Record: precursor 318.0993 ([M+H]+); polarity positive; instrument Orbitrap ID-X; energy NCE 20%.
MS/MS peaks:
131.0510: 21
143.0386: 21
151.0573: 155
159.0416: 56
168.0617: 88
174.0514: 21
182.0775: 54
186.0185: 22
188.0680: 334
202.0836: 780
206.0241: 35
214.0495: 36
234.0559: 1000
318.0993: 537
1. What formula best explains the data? C12H14F3N5S
2. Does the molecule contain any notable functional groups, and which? secondary amine, thioether, benzene ring, trifluoromethyl
3. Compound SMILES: Cn1nnnc1SCCNCc1ccccc1C(F)(F)F
